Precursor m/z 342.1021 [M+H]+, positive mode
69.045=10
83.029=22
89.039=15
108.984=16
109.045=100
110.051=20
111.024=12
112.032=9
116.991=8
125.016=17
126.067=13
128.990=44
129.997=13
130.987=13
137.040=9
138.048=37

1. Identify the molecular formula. C15H17ClFN3O3
2. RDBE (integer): 8
3. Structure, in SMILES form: CCc1noc(CN(C)C(=O)C(C)Oc2ccc(F)cc2Cl)n1
4. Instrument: Bruker timsTOF Pro 2
5. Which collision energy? 60 eV
6. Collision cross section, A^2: 173.9
